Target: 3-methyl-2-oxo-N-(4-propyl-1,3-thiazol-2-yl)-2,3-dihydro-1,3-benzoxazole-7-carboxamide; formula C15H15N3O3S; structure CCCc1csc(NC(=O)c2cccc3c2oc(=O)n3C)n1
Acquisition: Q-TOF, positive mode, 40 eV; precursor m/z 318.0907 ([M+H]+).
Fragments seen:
short [below 5%]: 300.0809 [C15H14N3O2S+]
medium [5-30%]: 148.0399 [C8H6NO2+],120.0450 [C7H6NO+]
tall [above 30% of base peak]: 176.0348 [C9H6NO3+]
